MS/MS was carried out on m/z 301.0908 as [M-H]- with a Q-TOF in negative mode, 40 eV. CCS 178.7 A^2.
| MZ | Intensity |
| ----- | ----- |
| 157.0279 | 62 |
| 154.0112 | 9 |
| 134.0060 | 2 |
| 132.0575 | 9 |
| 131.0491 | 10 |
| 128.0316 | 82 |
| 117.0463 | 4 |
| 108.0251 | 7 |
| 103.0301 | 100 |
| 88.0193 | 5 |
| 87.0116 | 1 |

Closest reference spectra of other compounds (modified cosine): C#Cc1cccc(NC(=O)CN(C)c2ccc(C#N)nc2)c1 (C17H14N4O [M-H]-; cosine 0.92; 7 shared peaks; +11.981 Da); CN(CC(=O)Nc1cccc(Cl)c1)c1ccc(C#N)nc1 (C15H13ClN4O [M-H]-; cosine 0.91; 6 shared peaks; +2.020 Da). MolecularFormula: C15H12F2N4O. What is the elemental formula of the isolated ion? C15H11F2N4O-. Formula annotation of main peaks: 157.0279 C8H3N3O-, 154.0112 C7H2F2NO-, 128.0316 C6H4F2N-, 117.0463 C7H5N2-, 108.0251 C6H3FN-, 103.0301 C6H3N2-, 88.0193 C6H2N-. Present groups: amide; nitrile; benzene ring; pyridine; aryl fluoride. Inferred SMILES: CN(CC(=O)Nc1cc(F)cc(F)c1)c1ccc(C#N)nc1. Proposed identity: 2-[(6-cyanopyridin-3-yl)(methyl)amino]-N-(3,5-difluorophenyl)acetamide.
